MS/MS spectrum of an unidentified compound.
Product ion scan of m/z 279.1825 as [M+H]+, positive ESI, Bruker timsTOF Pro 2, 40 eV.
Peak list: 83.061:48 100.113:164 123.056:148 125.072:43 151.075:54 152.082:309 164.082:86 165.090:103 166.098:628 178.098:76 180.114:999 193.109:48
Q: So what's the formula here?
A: C14H22N4O2
Q: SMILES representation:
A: COc1cc(C)nc(N2CCN(CC(C)C)C(=O)C2)n1
